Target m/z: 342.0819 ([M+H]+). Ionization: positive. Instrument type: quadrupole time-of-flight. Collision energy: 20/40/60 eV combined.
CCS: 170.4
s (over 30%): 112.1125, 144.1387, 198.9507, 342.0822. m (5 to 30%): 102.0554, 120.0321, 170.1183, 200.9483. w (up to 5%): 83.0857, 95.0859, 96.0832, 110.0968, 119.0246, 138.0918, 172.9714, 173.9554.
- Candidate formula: C14H20BrN3O2
- Write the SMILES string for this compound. COC1(C)CCCN(C(=O)Nc2ccncc2Br)CC1
